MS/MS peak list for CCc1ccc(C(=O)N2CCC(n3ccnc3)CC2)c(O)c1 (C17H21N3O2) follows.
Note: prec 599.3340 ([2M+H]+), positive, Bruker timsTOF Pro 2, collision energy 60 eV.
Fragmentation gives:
strong (>30%): 149.061 152.120
medium (5-30%): 69.044 300.171
weak (<5%): 84.082
